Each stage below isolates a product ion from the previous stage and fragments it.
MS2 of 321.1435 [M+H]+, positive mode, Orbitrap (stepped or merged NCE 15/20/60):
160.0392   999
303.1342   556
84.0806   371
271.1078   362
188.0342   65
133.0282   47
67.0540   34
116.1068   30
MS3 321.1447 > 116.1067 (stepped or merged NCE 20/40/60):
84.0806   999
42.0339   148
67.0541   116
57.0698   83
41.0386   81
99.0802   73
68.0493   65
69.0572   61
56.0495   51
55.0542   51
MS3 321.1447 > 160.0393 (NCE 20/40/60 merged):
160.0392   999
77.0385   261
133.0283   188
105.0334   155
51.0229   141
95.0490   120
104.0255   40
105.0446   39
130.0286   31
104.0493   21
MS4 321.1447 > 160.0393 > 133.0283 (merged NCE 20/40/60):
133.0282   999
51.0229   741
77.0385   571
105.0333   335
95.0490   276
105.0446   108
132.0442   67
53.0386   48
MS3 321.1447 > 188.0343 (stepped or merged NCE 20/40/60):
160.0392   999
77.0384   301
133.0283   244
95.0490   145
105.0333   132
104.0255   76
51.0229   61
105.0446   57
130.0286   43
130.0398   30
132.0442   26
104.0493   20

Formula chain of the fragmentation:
C16H21N2O5+ -(C10H7NO4)-> C6H14NO+
C16H21N2O5+ -(C7H15NO3)-> C9H6NO2+ -(CHN)-> C8H5O2+
C16H21N2O5+ -(C6H15NO2)-> C10H6NO3+
formula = C16H20N2O5
smiles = COCCC(C)(O)CNC(=O)CN1C(=O)c2ccccc2C1=O
